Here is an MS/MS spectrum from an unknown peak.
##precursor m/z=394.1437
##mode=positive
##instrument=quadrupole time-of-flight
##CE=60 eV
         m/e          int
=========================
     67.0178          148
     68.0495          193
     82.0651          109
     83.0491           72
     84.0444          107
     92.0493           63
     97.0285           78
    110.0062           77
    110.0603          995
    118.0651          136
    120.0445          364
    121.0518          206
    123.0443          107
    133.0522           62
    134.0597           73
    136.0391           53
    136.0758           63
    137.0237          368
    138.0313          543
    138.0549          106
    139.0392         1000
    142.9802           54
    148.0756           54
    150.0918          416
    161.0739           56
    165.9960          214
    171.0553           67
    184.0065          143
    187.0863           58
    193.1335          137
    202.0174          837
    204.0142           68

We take [M+H]+, so the intact neutral weighs 394.1437 - 1.0073 = 393.1364 Da.
Taking C18H23N3O5S from the 129 candidates at 10 ppm (+1.5 ppm error, RDBE 9).
Assign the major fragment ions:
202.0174 C7H8NO4S+, loss of C11H16N2O
184.0065 C7H6NO3S+, loss of C11H18N2O2
165.9960 C7H4NO2S+, loss of C11H20N2O3
150.0918 C9H12NO+, loss of C9H12N2O4S
121.0518 C7H7NO+, loss of C11H17N2O4S
120.0445 C7H6NO+, loss of C11H18N2O4S
110.0603 C6H8NO+, loss of C12H16N2O4S
68.0495 C4H6N+, loss of C14H18N2O5S
67.0178 C4H3O+, loss of C14H21N3O4S
These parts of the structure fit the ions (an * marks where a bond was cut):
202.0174 *C(=O)c1c(C)oc(C)c1S(N)(=O)=O
121.0518 *N(*)c1ccccc1OC
120.0445 *N(*)c1ccccc1OC
Compound: NS(=O)(=O)c1c(C)oc(C)c1C(=O)N1CCN(c2ccccc2OC)CC1; Formula: C18H23N3O5S
